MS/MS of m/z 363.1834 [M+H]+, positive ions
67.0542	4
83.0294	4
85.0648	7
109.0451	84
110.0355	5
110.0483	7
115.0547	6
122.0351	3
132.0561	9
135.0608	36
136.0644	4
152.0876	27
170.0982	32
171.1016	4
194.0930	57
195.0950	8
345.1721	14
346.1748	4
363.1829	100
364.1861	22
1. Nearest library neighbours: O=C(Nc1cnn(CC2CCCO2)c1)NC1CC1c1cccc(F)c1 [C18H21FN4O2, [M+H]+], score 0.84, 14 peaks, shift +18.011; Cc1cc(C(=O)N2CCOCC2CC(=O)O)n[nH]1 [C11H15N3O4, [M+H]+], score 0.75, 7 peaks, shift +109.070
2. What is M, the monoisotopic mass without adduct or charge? 362.1754
3. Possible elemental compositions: C19H27N2O3P (+0.5 ppm), C18H23FN4O3 (+1.9 ppm), C11H28FN4O6P (+8.5 ppm); 64 CHNOPSFCl formulas within 10 ppm
4. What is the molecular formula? C18H23FN4O3
5. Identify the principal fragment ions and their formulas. 170.0982 C9H13FNO+; 135.0608 C9H8F+; 109.0451 C7H6F+
6. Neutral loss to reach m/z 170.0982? C9H11N3O2
7. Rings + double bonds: 9
8. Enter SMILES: O=C(NCC(O)Cc1cccc(F)c1)Nc1cnn(CC2CCCO2)c1
9. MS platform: Bruker timsTOF Pro 2
10. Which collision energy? stepped 20/40/60 eV
11. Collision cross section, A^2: 194.1
